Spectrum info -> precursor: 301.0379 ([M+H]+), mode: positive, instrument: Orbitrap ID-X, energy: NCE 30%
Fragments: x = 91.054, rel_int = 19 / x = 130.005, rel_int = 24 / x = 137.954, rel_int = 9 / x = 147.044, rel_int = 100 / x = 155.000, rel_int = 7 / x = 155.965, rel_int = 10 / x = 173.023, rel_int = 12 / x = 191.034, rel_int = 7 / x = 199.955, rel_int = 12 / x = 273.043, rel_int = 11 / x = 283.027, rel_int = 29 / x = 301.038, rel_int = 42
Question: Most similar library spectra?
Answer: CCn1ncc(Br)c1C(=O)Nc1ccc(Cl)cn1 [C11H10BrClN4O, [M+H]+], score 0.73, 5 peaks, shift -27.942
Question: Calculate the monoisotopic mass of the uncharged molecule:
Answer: 300.0302
Question: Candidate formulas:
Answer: C8H14ClF4O3P (+0.3 ppm), C15H9ClN2O3 (+1.5 ppm), C7H7F3N4O6 (-3.8 ppm), C12H16Cl2F2S (-3.9 ppm), C11H7F3N4OS (+4.5 ppm); 34 CHNOPSFCl formulas within 5 ppm
Question: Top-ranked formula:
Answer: C15H9ClN2O3
Question: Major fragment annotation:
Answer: 283.027 C15H8ClN2O2+; 273.043 C14H10ClN2O2+; 173.023 C10H5O3+; 147.044 C9H7O2+
Question: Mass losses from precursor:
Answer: H2O (water) to 283.027; CO (carbon monoxide) to 273.043
Question: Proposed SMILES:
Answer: O=C(Nc1ccc(Cl)cn1)c1cc(=O)c2ccccc2o1
